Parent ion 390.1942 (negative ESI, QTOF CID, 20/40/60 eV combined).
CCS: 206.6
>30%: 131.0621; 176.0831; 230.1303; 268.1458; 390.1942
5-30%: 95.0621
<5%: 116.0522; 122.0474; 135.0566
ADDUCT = [M-H]-
NEUTRAL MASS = 391.2008
FORMULA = C22H25N5O2
FRAGMENTS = 268.1458 C16H18N3O-; 230.1303 C13H16N3O-; 176.0831 C9H10N3O-; 131.0621 C8H7N2-; 95.0621 C5H7N2-
SMILES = CCc1nc(C(=O)N2CC3CCCC3(c3nc(Cc4ccccc4)no3)C2)c[nH]1
